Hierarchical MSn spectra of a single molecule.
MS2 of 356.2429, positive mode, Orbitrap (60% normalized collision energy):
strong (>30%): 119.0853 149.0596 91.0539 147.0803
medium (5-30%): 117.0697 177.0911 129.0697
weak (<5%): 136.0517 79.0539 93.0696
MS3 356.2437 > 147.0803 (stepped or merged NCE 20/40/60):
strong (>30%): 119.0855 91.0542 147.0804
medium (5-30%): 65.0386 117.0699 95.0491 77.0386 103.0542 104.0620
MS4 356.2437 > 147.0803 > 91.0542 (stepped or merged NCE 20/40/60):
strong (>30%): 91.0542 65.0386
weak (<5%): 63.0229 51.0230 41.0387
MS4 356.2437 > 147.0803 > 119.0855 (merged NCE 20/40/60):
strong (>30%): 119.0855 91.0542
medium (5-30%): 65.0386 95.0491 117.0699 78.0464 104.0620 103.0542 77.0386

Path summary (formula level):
C19H34NO5+ -(C9H23NO4)-> C10H11O+ -(C3H4O)-> C7H7+
C19H34NO5+ -(C9H23NO4)-> C10H11O+ -(CO)-> C9H11+
Adduct: [M+NH4]+
Formula: C19H30O5
Class: Organoheterocyclic compounds / Benzodioxoles
Name: Piperonyl butoxide
Smiles: CCCCOCCOCCOCc1cc2c(cc1CCC)OCO2
